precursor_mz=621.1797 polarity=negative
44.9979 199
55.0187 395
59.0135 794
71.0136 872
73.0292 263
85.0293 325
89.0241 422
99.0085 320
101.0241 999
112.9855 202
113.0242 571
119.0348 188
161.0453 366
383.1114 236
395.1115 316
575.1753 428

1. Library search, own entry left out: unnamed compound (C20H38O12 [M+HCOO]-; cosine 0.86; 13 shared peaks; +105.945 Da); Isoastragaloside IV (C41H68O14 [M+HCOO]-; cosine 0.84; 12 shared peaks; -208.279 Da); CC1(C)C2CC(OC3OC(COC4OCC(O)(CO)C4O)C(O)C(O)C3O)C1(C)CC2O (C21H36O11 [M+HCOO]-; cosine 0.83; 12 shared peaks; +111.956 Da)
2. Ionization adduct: [M+HCOO]-
3. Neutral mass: 576.1843
4. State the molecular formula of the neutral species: C28H32O13
5. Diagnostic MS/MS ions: 113.0242 = hexuronic-acid or hexose ring fragment; 59.0135 = acetate or sugar cross-ring ion
6. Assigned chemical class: Podophyllotoxins
7. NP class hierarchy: Shikimates and Phenylpropanoids > Lignans
8. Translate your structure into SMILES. COc1cc(C2c3cc4c(cc3C(OC3OC(CO)C(O)C(O)C3O)C3COC(=O)C23)OCO4)cc(OC)c1OC
9. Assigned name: Podophyllotoxin 4-O-glucoside
10. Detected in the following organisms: Sinopodophyllum hexandrum, Linum flavum, Linum catharticum, Linum cariense
11. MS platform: Orbitrap ID-X, MSn scans merged into one pseudo-MS2
12. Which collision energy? stepped or merged NCE 20/30/40/60
